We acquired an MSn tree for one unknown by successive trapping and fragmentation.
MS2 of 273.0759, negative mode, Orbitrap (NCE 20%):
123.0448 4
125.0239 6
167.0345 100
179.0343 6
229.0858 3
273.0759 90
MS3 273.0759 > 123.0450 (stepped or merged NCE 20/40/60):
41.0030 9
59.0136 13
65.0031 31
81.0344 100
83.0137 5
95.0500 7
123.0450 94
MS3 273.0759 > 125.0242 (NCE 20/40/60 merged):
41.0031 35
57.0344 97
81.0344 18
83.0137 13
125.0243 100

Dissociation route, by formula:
C15H13O5- -(C8H6O3)-> C7H7O2-
C15H13O5- -(C9H8O2)-> C6H5O3-
adduct	[M-H]-
formula	C15H14O5
class	Phenylpropanoids and polyketides > Linear 1,3-diarylpropanoids > Chalcones and dihydrochalcones
name	phloretin
smiles	O=C(CCc1ccc(O)cc1)c1c(O)cc(O)cc1O
reported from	Vicia faba, Malus pumila, Malus domestica, Punica granatum, among others
